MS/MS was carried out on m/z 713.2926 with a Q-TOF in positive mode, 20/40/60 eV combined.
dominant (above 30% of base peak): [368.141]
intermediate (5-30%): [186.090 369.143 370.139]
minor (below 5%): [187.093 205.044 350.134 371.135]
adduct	[2M+Na]+
formula	C18H23N3O2S
fragments	368.141 C18H23N3NaO2S+; 186.090 C10H13NNaO+
rdbe	9
groups	alcohol, urea, benzene ring, thiazole
smiles	CCc1cnc(CCNC(=O)N2CCc3ccccc3C2CO)s1
